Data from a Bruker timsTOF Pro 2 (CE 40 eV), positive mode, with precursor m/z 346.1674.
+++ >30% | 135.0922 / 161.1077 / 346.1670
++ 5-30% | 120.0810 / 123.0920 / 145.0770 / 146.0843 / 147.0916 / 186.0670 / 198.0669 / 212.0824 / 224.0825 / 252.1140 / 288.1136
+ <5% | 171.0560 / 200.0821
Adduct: [M+H]+
Precursor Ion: C20H20N5O+
Formula: C20H19N5O
Rdbe: 14
Smiles: c1(C)nccc(C2CCCN(c3ncnc4c3oc3ccccc34)C2)n1
